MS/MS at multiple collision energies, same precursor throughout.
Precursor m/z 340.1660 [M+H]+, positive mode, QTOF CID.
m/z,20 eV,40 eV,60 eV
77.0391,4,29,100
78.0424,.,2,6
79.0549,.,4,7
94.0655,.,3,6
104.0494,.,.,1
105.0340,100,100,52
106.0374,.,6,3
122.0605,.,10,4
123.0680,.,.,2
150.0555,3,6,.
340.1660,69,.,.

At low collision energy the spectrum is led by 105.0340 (C7H5O+); at high energy, 77.0391 (C6H5+) takes over.
Fragments	105.0340 C7H5O+, 77.0391 C6H5+
Formula	C19H21N3O3
Smiles	CCc1cc(C(=O)N2CCN(C(=O)c3ccccc3)CC2)cc(=O)[nH]1
Name	4-(4-benzoylpiperazine-1-carbonyl)-6-ethyl-1,2-dihydropyridin-2-one
